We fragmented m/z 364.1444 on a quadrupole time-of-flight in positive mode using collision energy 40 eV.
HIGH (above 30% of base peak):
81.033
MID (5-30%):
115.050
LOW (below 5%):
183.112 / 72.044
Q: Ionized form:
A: [M+H]+
Q: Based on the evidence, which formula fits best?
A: C16H21N5O3S
Q: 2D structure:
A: c1nnc(SC(C)C(=O)NC(=O)NC2CCCC2)n1Cc1ccco1
Q: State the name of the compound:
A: 1-cyclopentyl-3-[2-({4-[(furan-2-yl)methyl]-4H-1,2,4-triazol-3-yl}sulfanyl)propanoyl]urea
